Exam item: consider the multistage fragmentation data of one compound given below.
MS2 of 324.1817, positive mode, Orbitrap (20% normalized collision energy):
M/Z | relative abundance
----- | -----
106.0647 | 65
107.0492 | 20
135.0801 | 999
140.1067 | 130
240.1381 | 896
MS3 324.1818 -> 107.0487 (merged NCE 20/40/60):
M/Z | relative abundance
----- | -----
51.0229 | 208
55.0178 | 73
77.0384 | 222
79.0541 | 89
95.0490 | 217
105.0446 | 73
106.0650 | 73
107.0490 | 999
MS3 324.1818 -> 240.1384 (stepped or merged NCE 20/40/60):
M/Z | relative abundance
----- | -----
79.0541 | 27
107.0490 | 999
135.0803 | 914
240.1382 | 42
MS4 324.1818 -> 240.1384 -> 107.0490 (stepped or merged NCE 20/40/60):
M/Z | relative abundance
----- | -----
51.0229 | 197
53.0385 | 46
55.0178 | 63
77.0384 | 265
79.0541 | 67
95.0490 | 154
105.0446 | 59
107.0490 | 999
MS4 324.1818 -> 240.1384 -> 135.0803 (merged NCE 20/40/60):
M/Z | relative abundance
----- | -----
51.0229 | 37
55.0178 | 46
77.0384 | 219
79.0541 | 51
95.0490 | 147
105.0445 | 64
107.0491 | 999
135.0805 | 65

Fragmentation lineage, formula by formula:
C18H22N5O+ -(C11H15N5)-> C7H7O+
C18H22N5O+ -(C2H4N4)-> C16H18NO+ -(C9H11N)-> C7H7O+
C18H22N5O+ -(C2H4N4)-> C16H18NO+ -(C7H7N)-> C9H11O+
Q: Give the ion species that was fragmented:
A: [M+H]+
Q: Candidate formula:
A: C18H21N5O
Q: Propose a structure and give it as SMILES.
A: CCOc1ccc(CNc2ccc(CNc3ncn[nH]3)cc2)cc1
